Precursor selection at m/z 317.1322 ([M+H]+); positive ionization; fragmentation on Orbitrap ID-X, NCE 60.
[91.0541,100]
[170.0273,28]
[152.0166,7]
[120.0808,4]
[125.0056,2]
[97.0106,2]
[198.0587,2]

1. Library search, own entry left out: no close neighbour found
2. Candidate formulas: C17H20N2O2S (+1.2 ppm), C9H24N4O4S2 (+3.2 ppm), C14H18F6O (-4.0 ppm), C22H17FO (-4.5 ppm); 25 CHNOPSFCl formulas within 5 ppm
3. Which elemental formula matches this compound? C17H20N2O2S
4. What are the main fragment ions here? 170.0273 C7H8NO2S+, 152.0166 C7H6NOS+, 120.0808 C8H10N+, 91.0541 C7H7+
5. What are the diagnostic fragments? 91.0541 = benzyl/tropylium
6. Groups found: ester; tertiary amine; benzene ring; thiophene
7. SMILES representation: CCOC(=O)c1c(N)sc2c1CCN(Cc1ccccc1)C2
8. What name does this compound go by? Tinoridine
